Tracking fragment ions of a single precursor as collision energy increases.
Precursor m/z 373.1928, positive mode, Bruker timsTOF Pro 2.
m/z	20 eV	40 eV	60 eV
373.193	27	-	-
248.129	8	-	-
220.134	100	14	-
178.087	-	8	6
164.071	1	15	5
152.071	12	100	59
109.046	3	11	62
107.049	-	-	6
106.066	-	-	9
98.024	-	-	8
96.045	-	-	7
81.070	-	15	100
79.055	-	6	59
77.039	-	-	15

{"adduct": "[M+H]+", "fragments": "164.071 C9H10NO2+; 152.071 C8H10NO2+; 109.046 C7H6F+; 81.070 C6H9+; 79.055 C6H7+; 77.039 C6H5+", "formula": "C21H25FN2O3", "smiles": "CC(C)CC(C(=O)NCc1ccccc1F)N1C(=O)C2CC=CCC2C1=O", "name": "2-(1,3-dioxo-2,3,3a,4,7,7a-hexahydro-1H-isoindol-2-yl)-N-[(2-fluorophenyl)methyl]-4-methylpentanamide"}
